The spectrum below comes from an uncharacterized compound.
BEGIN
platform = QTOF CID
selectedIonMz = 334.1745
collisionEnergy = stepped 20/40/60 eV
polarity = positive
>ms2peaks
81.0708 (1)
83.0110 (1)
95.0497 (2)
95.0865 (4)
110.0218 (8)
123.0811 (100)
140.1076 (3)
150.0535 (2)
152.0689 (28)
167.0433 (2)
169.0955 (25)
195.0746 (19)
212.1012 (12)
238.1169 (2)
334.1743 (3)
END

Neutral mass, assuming [M+H]+: 334.1745 - 1.0073 = 333.1672 Da.
Of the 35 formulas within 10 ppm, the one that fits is C15H22F3N3O2 (+2.4 ppm, RDBE 5).
Fragments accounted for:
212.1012 C7H13F3N3O+, loss of C8H10O
195.0746 C7H10F3N2O+, loss of C8H13NO
169.0955 C6H12F3N2+, loss of C9H11NO2
152.0689 C6H9F3N+, loss of C9H14N2O2
110.0218 C3H3F3N+, loss of C12H20N2O2
Pieces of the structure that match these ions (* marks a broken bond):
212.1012 *NC(=O)NC1CCN(CC(F)(F)F)C1
195.0746 *C(=O)NC1CCN(CC(F)(F)F)C1
169.0955 *NC1CCN(CC(F)(F)F)C1
152.0689 *C1CCN(CC(F)(F)F)C1
Structure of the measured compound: 1-[1-(2,5-dimethylfuran-3-yl)ethyl]-3-[1-(2,2,2-trifluoroethyl)pyrrolidin-3-yl]urea, C15H22F3N3O2, Cc1cc(C(C)NC(=O)NC2CCN(CC(F)(F)F)C2)c(C)o1.
